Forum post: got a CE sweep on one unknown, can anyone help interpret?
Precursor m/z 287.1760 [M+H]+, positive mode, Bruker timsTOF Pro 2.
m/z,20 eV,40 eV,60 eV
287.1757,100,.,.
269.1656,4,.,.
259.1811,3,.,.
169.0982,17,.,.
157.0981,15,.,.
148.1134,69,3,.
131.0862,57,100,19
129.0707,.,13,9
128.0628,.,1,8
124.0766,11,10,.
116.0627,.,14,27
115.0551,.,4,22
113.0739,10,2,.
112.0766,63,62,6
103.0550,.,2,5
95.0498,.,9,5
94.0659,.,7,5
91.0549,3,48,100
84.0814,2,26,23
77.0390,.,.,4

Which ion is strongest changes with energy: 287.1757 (C17H23N2O2+) at the low end, 91.0549 (C7H7+) at the high end.
{"fragments": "169.0982 C8H13N2O2+, 157.0981 C7H13N2O2+, 148.1134 C10H14N+, 131.0862 C10H11+, 129.0707 C10H9+, 124.0766 C7H10NO+, 116.0627 C9H8+, 115.0551 C9H7+", "formula": "C17H22N2O2", "smiles": "O=C1CCCCC(C(=O)N2CCC2Cc2ccccc2)N1", "name": "7-(2-benzylazetidine-1-carbonyl)azepan-2-one"}
